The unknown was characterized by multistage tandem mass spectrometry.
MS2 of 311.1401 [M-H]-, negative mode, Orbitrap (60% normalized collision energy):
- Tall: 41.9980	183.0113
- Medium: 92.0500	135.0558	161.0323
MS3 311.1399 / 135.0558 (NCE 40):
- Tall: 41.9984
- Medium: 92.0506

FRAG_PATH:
C18H19N2O3-, minus C11H12O2 gives C7H7N2O-
{"formula": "C18H20N2O3", "smiles": "Cc1ncc(C(=O)O)cc1C(=O)NCc1ccc(C(C)C)cc1"}
